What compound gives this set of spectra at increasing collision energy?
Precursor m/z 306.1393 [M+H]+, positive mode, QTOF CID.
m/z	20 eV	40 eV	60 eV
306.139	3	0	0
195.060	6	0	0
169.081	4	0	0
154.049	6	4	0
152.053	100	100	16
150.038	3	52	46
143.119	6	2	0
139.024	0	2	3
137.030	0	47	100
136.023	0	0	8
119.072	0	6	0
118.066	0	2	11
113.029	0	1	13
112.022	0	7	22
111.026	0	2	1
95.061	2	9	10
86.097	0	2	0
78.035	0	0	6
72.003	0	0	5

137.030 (C7H7NS+) becomes the base peak at high energy, while 152.053 (C8H10NS+) holds that role at low energy.
Determine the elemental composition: C14H19N5OS. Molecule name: 3-[cyclopropyl(4-methyl-1,3-thiazol-2-yl)methyl]-1-[(1-methyl-1H-pyrazol-5-yl)methyl]urea. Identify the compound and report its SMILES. Cc1csc(C(NC(=O)NCc2ccnn2C)C2CC2)n1.
